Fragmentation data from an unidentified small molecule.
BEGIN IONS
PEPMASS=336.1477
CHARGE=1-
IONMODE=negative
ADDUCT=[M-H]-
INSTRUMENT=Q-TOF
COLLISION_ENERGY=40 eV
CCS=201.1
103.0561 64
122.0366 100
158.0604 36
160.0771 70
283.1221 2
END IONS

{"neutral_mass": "337.1539", "precursor_ion": "C18H18N5O2-", "fragments": "160.0771 C10H10NO-; 122.0366 C5H4N3O-; 103.0561 C8H7-", "formula": "C18H19N5O2", "rdbe": "12", "groups": "amide, lactam, nitrile, benzene ring, pyrazole", "smiles": "Cc1cc(NC(=O)C2CN(C)C(=O)c3ccccc32)nn1CCC#N"}
